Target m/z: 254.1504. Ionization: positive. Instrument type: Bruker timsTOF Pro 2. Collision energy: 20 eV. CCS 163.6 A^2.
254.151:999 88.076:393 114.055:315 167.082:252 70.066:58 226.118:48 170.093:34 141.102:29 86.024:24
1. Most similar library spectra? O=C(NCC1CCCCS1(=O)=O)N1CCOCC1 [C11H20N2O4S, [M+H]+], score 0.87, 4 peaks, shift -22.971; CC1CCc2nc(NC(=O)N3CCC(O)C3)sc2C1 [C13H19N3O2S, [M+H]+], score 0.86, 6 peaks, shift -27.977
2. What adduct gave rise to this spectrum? [M+H]+
3. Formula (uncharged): C12H19N3O3
4. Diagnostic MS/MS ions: 70.066 = pyrrolinium (proline/pyrrolidine immonium)
5. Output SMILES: CC(C)(C)c1cc(NC(=O)N2CCC(O)C2)no1
6. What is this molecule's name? (3S)-N-(5-tert-butyl-1,2-oxazol-3-yl)-3-hydroxypyrrolidine-1-carboxamide
